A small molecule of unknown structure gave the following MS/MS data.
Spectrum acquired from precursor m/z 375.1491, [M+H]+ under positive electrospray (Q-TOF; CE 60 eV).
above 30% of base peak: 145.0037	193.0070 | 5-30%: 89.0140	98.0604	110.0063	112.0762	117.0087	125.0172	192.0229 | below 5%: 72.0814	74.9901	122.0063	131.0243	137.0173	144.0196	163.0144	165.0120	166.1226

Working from [M+H]+: M = 375.1491 - 1.0073 = 374.1418 Da.
Of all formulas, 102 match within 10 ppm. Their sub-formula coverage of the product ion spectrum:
C18H22N4O3S +1.5 ppm, 100%
C13H17F3N8O2 -2.2 ppm, 61%
C14H21F2N6O2P -3.6 ppm, 61%
On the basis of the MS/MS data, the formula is C18H22N4O3S (+1.5 ppm; 10 rings and double bonds).
Main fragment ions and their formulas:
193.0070 C8H5N2O2S+, loss of C10H18N2O
145.0037 C7HN2O2+, loss of C11H22N2OS
125.0172 C5H5N2S+, loss of C13H18N2O3
117.0087 C6HN2O+, loss of C12H22N2O2S
112.0762 C6H10NO+, loss of C12H13N3O2S
Pretty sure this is C1CC(C(=O)N2CCCC2)CC1NC(=O)c1cc(C#N)c(SC)[nH]c1=O - formula checks out as C18H22N4O3S.
